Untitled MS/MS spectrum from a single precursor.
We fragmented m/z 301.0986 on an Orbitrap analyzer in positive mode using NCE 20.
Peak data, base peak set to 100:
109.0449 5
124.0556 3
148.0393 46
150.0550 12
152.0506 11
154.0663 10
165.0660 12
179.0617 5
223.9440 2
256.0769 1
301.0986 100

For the [M+H]+ case the neutral comes to 301.0986 - 1.0073 = 300.0913 Da.
Mass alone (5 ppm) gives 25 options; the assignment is C16H13FN2O3, error +1.0 ppm, RDBE 11.
Formulas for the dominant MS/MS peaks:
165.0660 C8H9N2O2+, loss of C8H5FO
154.0663 C8H9FNO+, loss of C8H5NO2
152.0506 C8H7FNO+, loss of C8H7NO2
150.0550 C8H8NO2+, loss of C8H6FNO
148.0393 C8H6NO2+, loss of C8H8FNO
Fragment-to-structure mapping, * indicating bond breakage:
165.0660 *NN=Cc1ccc2c(c1)OCO2
154.0663 *NC(=O)Cc1ccc(F)cc1
152.0506 *NC(=O)Cc1ccc(F)cc1
150.0550 *N=Cc1ccc2c(c1)OCO2
Our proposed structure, O=C(Cc1ccc(F)cc1)NN=Cc1ccc2c(c1)OCO2, matches the formula C16H13FN2O3.
